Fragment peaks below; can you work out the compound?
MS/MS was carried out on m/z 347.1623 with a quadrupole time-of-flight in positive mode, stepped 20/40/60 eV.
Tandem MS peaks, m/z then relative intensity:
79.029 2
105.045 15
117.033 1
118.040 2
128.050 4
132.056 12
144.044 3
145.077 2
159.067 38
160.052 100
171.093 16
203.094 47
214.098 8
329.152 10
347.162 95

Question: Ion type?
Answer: [M+H]+
Question: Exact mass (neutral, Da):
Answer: 346.1542
Question: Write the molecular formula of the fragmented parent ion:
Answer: C19H19N6O+
Question: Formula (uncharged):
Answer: C19H18N6O
Question: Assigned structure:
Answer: Cc1nn2cccnc2c1C(=O)NCCNc1ccc2ccccc2n1
